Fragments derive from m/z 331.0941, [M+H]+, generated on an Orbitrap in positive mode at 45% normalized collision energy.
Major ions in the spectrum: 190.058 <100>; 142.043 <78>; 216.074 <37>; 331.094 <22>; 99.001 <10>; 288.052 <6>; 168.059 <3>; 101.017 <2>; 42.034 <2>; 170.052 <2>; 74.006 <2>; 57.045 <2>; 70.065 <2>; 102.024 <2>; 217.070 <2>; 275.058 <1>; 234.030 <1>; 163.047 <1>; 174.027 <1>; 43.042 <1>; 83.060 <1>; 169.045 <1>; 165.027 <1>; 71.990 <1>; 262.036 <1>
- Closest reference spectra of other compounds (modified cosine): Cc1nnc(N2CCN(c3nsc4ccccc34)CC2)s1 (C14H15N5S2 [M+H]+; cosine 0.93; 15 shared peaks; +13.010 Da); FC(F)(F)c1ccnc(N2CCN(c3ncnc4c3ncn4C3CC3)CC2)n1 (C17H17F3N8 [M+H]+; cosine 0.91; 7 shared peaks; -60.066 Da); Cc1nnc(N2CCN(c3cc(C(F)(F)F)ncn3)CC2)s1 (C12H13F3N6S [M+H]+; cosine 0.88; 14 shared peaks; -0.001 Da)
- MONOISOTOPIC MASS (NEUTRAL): 330.0875
- Anyone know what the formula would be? C12H13F3N6S
- Double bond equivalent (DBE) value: 8
- Suggested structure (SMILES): Cc1nnc(N2CCN(c3nccc(C(F)(F)F)n3)CC2)s1
